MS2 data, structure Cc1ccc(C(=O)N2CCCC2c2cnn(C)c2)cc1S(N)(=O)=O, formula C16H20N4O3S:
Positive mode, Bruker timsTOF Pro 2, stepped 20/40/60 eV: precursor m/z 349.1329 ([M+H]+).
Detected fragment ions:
dominant (over 30%): [349.133 [C16H21N4O3S+]; 198.023 [C8H8NO3S+]]
intermediate (5 to 30%): [267.080 [C12H15N2O3S+]; 180.996 [C8H5O3S+]; 117.034 [C8H5O+]; 89.039 [C7H5+]; 151.993; 268.145 [C16H18N3O+]; 186.091 [C12H12NO+]; 135.092 [C8H11N2+]; 153.001 [C7H5O2S+]; 239.117; 134.990 [C7H3OS+]; 133.077 [C8H9N2+]; 199.087; 200.020; 212.106]
minor (up to 5%): [105.034 [C7H5O+]; 158.097 [C11H12N+]; 130.067 [C9H8N+]]
